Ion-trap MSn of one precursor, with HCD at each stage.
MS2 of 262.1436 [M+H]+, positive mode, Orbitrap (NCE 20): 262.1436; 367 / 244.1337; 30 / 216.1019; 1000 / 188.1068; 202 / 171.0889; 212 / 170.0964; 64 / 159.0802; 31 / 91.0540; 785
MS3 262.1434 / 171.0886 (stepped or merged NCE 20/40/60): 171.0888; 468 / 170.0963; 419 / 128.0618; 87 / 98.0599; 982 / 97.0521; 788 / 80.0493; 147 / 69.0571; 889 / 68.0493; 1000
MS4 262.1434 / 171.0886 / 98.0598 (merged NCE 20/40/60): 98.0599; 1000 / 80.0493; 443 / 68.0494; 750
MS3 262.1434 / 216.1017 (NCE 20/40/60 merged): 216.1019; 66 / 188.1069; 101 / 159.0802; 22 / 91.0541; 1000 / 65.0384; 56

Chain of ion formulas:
C15H20NO3+, minus C7H7 gives C8H13NO3+, minus C3H5O2 gives C5H8NO+
C15H20NO3+, minus C2H6O gives C13H14NO2+
Question: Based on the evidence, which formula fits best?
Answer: C15H19NO3
Question: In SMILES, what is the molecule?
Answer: CCOC(=O)C1CCN(Cc2ccccc2)CC1=O
